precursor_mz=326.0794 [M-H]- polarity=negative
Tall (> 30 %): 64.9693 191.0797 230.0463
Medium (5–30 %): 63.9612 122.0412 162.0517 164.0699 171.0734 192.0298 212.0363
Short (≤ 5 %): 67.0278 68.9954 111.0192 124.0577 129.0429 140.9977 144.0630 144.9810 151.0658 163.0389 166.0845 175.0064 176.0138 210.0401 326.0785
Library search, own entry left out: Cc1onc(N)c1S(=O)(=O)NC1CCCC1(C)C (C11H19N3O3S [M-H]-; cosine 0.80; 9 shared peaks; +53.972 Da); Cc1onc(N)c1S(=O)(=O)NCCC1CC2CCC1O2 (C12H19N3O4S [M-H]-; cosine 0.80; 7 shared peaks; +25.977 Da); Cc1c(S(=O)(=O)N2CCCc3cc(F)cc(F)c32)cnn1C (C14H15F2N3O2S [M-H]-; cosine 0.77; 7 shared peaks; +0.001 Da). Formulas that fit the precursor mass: C11H16F3N3O3S (+0.7 ppm), C17H17N3S2 (+0.9 ppm), C10H19Cl2F4N3 (-7.8 ppm); 67 CHNOPSFCl formulas within 10 ppm. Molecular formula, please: C11H16F3N3O3S. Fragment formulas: 230.0463 C7H11F3NO2S-; 212.0363 C7H9F3NOS-; 192.0298 C7H8F2NOS-; 164.0699 C7H9F3N-; 144.0630 C7H8F2N-; 68.9954 CF3-; 64.9693 HO2S-; 63.9612 O2S-. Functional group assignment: sulfonamide; trifluoromethyl. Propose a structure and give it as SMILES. Cc1onc(N)c1S(=O)(=O)NC1CCC(C(F)(F)F)CC1. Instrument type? Bruker timsTOF Pro 2. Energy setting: 40 eV. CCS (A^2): 165.2.
